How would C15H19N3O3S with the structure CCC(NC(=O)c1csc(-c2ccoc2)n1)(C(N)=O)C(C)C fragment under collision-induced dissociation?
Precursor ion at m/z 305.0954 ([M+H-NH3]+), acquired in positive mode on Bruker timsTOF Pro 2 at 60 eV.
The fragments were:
strong (>30%): 106.029 122.006 [C6H4NS+] 150.002 [C7H4NOS+] 177.996 [C8H4NO2S+]
medium (5-30%): 84.975 94.995 98.991 118.028
weak (<5%): 78.036 109.040 [C5H5N2O+] 119.071 151.031 [C7H7N2S+]
Collision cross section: 173.6
